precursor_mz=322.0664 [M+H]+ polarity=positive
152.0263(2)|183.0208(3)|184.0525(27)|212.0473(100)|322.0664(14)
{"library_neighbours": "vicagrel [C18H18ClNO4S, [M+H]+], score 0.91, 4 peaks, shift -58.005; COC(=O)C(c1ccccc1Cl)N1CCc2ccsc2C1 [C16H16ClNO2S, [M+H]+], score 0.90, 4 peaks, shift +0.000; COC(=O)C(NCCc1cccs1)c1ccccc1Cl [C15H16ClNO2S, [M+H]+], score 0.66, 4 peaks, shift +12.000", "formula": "C16H16ClNO2S", "fragments": "212.0473 C10H11ClNO2+, 184.0525 C9H11ClNO+", "groups": "ester; methoxy; tertiary amine; benzene ring; thiophene; aryl chloride", "name": "clopidogrel", "smiles": "c1cccc(C(C(=O)OC)N2CCc3sccc3C2)c1Cl", "instrument": "Orbitrap ID-X", "collision_energy": "NCE 20"}
